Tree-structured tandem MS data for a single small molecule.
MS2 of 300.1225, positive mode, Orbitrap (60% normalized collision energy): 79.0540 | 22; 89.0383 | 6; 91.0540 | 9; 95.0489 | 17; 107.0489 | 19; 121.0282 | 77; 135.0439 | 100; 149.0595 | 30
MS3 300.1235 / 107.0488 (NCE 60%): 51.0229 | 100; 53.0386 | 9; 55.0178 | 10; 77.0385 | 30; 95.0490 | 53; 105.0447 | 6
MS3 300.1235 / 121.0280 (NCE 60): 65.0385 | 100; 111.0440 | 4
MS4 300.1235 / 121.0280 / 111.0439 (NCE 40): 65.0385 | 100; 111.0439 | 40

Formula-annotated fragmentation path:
C17H18NO4+, minus C10H11NO3 gives C7H7O+
C17H18NO4+, minus C10H13NO2 gives C7H5O2+
ADDUCT: [M+H]+
FORMULA: C17H17NO4
SMILES: CCOc1ccc(C(=O)NCc2cccc(C(=O)O)c2)cc1
